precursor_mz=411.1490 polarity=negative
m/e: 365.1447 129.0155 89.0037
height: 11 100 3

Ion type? [M+HCOO]-
Which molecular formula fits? C17H20F2N4O3
Contained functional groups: alcohol, benzene ring, morpholine, pyrimidine, aryl fluoride
Q: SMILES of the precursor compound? OC(CNc1cc(N2CCOCC2)ncn1)COc1ccc(F)c(F)c1
Common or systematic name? 1-(3,4-difluorophenoxy)-3-{[6-(morpholin-4-yl)pyrimidin-4-yl]amino}propan-2-ol
MS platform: Bruker timsTOF Pro 2
Collision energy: 20/40/60 eV combined
CCS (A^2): 194.1
